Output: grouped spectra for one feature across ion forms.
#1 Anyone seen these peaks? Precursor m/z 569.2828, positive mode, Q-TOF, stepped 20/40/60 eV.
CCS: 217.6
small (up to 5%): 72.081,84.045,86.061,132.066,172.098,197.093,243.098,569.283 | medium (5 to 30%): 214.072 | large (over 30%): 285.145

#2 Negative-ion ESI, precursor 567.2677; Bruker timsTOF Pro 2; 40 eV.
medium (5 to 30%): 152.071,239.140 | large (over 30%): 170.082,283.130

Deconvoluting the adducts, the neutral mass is 284.1378 from 569.2828 as [2M+H]+, 284.1375 from 567.2677 as [2M-H]-.
FORMULA	C13H20N2O5
FRAGMENTS	from the [2M+H]+ precursor, 285.145 C13H21N2O5+; 243.098 C10H15N2O5+; 214.072 C9H12NO5+
SMILES	C1COCC(C(=O)O)N1C(=O)C1CC(=O)N(C(C)C)C1
